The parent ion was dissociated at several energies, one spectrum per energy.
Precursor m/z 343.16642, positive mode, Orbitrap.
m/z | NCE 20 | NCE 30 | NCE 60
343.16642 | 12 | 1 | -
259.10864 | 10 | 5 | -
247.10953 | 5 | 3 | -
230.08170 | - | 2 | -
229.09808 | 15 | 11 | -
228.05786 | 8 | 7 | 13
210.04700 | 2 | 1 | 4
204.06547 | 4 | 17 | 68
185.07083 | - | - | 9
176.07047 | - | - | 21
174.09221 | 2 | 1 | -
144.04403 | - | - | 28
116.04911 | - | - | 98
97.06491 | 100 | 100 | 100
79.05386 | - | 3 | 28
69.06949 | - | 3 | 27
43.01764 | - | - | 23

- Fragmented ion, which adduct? [M+H]+
- MolecularFormula: C19H22N2O4
- Propose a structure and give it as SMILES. Cc1oc(-c2ccccc2)nc1C(=O)N1CCOC2(CCCOC2)C1
- Which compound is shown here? 4-(5-methyl-2-phenyl-1,3-oxazole-4-carbonyl)-1,8-dioxa-4-azaspiro[5.5]undecane
